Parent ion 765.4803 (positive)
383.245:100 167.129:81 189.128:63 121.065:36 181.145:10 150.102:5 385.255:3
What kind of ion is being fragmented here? [2M+H]+. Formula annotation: C22H30N4O2. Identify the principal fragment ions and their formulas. 383.245 C22H31N4O2+; 189.128 C13H17O+; 167.129 C8H15N4+; 150.102 C8H12N3+; 121.065 C8H9O+. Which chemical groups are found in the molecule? amide; methoxy; benzene ring. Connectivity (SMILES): c1(C2(C(=O)NCc3nnc4n3CCCCC4)CCCCC2)ccccc1OC. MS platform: Bruker timsTOF Pro 2. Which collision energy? 60 eV. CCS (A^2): 273.4.
